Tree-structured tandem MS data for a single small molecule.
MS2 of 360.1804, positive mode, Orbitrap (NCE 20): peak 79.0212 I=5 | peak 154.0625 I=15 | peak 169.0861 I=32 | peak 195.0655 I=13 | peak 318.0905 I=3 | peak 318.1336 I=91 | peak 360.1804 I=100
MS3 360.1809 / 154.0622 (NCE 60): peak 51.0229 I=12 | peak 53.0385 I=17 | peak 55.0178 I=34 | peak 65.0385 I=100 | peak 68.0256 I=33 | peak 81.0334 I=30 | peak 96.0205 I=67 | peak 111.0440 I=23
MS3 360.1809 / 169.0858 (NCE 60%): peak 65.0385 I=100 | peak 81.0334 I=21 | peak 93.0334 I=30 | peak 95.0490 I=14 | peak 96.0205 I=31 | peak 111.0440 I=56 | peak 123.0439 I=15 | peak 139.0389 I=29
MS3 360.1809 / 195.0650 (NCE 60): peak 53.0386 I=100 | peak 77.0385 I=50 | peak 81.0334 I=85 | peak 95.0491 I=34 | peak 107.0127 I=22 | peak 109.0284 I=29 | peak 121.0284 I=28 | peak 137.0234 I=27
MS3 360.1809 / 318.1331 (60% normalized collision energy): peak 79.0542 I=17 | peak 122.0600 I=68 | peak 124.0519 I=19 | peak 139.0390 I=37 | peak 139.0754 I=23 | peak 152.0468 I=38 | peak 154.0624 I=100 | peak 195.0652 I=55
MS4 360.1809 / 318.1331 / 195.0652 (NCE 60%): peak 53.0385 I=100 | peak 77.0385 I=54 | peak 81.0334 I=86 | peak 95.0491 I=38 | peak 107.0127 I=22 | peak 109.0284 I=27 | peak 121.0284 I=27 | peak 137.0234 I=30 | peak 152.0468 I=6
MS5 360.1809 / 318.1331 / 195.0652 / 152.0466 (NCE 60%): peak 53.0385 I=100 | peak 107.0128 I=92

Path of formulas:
C20H26NO5+, minus C12H16NO2 gives C8H10O3+
C20H26NO5+, minus C11H13NO2 gives C9H13O3+
C20H26NO5+, minus C10H15NO gives C10H11O4+
C20H26NO5+, minus C3H6 gives C17H20NO5+, minus C7H9NO gives C10H11O4+, minus C2H3O gives C8H8O3+
What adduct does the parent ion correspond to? [M+H]+. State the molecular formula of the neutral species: C20H25NO5. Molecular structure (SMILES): COc1cc(C(=O)Nc2cc(C)c(O)cc2C(C)C)cc(OC)c1OC.
